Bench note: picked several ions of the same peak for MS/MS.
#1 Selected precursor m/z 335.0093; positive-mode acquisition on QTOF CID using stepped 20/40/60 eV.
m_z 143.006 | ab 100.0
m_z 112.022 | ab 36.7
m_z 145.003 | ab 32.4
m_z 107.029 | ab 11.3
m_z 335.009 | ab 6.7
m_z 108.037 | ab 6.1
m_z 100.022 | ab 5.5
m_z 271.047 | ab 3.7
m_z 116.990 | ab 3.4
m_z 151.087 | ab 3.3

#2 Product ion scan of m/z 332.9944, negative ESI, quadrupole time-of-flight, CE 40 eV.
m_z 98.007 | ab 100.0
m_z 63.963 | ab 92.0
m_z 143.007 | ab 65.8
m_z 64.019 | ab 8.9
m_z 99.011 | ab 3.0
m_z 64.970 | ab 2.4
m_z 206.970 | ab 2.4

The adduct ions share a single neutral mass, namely 334.0020 from 335.0093 as [M+H]+; 334.0017 from 332.9944 as [M-H]-.
FORMULA	C12H12ClFN2O2S2
FRAGMENTS	from the [M-H]- precursor, 143.007 C7H5ClF-; 98.007 C4H4NS-; 63.963 O2S-
NAME	1-(3-chloro-4-fluorophenyl)-N-[(5-methyl-1,3-thiazol-2-yl)methyl]methanesulfonamide
SMILES	Cc1cnc(CNS(=O)(=O)Cc2ccc(F)c(Cl)c2)s1
